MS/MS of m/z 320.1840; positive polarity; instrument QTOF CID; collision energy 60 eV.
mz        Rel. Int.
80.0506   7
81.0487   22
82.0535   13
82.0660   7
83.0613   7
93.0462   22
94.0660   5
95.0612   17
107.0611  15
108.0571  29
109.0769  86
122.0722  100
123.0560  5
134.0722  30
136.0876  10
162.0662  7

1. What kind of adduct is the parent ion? [M+H]+
2. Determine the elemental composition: C14H21N7O2
3. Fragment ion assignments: 109.0769 C6H9N2+; 107.0611 C6H7N2+; 95.0612 C5H7N2+; 93.0462 C5H5N2+; 82.0535 C4H6N2+
4. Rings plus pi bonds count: 8
5. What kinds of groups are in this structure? amide; alcohol; tertiary amine; pyrrolidine; pyrazole
6. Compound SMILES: Cc1c(C(=O)N2CC(O)C(N(C)C)C2)nnn1-c1ccn(C)n1
